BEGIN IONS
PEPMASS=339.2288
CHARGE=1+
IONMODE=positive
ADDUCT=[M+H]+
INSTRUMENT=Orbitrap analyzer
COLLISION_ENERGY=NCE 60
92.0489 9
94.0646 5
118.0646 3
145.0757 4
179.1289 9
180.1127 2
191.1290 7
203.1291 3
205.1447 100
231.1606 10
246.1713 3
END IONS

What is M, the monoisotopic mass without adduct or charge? 338.2219
Which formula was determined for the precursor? C19H27N6+
Assign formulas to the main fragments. 231.1606 C13H19N4+; 205.1447 C11H17N4+; 92.0489 C6H6N+
Can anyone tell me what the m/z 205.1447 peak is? C11H17N4+
If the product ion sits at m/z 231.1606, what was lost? C6H8N2
Molecular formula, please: C19H26N6
In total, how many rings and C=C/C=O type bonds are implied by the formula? 10
List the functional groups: tertiary amine; aniline nitrogen; pyridine; piperazine; pyrrolidine; pyrimidine
SMILES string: Cc1cc(N2CCCC2)nc(N2CCN(Cc3cccnc3)CC2)n1
